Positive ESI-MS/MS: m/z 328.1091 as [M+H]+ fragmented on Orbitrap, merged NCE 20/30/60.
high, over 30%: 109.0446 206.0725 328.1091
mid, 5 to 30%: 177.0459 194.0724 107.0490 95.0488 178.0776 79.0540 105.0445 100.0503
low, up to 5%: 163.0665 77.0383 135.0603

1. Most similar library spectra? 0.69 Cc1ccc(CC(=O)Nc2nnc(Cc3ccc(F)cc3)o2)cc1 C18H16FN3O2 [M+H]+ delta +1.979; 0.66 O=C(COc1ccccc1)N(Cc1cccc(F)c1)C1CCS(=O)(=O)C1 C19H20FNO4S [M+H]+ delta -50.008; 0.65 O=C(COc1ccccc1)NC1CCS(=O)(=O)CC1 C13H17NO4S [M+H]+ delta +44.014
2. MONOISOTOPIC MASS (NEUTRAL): 327.1019
3. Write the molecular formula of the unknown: C17H14FN3O3
4. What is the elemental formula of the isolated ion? C17H15FN3O3+
5. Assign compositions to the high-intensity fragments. 206.0725 C10H9FN3O+; 194.0724 C9H9FN3O+; 178.0776 C9H9FN3+; 177.0459 C9H6FN2O+; 109.0446 C7H6F+; 107.0490 C7H7O+; 95.0488 C6H7O+; 79.0540 C6H7+
6. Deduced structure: O=C(COc1ccccc1)Nc1nnc(Cc2ccc(F)cc2)o1
